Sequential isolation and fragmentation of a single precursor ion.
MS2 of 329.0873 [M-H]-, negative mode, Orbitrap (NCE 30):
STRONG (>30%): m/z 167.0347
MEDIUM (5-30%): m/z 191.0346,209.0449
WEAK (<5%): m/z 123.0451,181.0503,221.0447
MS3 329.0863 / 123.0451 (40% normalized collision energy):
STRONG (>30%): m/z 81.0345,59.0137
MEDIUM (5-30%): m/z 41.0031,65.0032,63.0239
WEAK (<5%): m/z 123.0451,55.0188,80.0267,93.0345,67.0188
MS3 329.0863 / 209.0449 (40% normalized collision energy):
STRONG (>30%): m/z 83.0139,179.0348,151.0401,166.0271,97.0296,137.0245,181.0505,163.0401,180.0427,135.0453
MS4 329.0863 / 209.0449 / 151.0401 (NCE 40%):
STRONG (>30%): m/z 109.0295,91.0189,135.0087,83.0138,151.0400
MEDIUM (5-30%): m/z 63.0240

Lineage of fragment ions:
C14H17O9-, minus C7H10O7 gives C7H7O2-
C14H17O9-, minus C4H8O4 gives C10H9O5-, minus C2H2O2 gives C8H7O3-
Question: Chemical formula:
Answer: C14H18O9
Question: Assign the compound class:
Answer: Carbohydrates and carbohydrate conjugates
Question: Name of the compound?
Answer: Phloracetophenone 4'-O-glucoside
Question: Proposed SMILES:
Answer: CC(=O)c1c(O)cc(OC2OC(CO)C(O)C(O)C2O)cc1O
Question: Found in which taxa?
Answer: Rhododendron ferrugineum, Bursera simaruba
